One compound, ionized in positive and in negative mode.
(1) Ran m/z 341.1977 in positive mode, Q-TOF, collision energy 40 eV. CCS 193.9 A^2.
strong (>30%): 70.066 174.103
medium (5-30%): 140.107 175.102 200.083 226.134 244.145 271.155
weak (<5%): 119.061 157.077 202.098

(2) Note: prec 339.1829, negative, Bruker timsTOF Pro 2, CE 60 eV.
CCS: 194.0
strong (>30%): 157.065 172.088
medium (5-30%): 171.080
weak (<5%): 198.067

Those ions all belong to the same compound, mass 340.1904 from 341.1977 as [M+H]+; 340.1902 from 339.1829 as [M-H]-.
Give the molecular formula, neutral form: C19H24N4O2. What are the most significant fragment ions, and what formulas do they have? from the [M+H]+ precursor, 271.155 C15H19N4O+; 244.145 C14H18N3O+; 175.102 C11H13NO+; 174.103 C10H12N3+; 70.066 C4H8N+. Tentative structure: CCCC(=O)N1CCCC1C(=O)Nc1ccc(-c2ncc(C)[nH]2)cc1. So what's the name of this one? 1-butanoyl-N-[4-(5-methyl-1H-imidazol-2-yl)phenyl]pyrrolidine-2-carboxamide.
